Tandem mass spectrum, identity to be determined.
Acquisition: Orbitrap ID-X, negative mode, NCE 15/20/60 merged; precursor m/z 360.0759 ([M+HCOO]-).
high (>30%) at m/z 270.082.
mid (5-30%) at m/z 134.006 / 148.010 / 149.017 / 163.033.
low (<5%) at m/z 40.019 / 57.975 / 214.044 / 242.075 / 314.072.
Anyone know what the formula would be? C14H13N5O2S. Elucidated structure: O=C(O)c1cn(C2CCN(c3nc4ccccc4s3)C2)nn1.
